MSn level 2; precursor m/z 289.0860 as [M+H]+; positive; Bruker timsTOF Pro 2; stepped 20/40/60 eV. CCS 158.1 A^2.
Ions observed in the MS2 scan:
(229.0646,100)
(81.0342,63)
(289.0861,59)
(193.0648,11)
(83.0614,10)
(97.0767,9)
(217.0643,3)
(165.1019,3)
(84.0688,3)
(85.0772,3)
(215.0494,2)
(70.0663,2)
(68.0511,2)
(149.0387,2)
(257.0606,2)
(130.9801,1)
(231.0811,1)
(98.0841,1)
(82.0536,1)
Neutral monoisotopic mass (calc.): 288.0780. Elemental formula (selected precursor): C11H17N2O5S+. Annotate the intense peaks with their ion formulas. 229.0646 C9H13N2O3S+; 193.0648 C6H13N2O3S+; 97.0767 C5H9N2+; 83.0614 C4H7N2+; 81.0342 C5H5O+. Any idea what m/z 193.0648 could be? C6H13N2O3S+. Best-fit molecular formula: C11H16N2O5S. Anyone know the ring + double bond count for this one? 5. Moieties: amide, methoxy, sulfonamide, piperazine, furan. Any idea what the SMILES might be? COCC(=O)N1CCN(S(=O)(=O)c2ccco2)CC1.
